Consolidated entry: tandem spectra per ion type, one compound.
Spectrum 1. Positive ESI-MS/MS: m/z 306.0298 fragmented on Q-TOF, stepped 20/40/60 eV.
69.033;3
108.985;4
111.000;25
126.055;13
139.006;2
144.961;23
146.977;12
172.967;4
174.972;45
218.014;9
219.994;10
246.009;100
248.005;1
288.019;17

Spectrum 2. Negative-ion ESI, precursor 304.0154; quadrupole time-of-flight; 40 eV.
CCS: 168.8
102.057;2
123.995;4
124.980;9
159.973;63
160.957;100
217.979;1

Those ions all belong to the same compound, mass 305.0225 from 306.0298 as [M+H]+; 305.0227 from 304.0154 as [M-H]-.
Best-fit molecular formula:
C12H13Cl2NO4
Fragment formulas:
from the [M-H]- precursor, 160.957 C6H3Cl2O-; 124.980 C6H2ClO-
Canonical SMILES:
CC(CC(=O)O)NC(=O)COc1ccc(Cl)cc1Cl
Proposed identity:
3-[2-(2,4-dichlorophenoxy)acetamido]butanoic acid
